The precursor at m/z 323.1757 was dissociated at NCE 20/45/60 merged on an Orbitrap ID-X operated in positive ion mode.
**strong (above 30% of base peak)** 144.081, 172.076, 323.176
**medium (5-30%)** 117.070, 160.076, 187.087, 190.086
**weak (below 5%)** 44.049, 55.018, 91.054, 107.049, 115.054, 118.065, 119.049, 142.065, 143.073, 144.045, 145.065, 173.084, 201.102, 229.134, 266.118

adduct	[M+H]+
formula	C20H22N2O2
smiles	Cc1ccc2[nH]c(CNCCCOc3ccccc3)cc(=O)c2c1
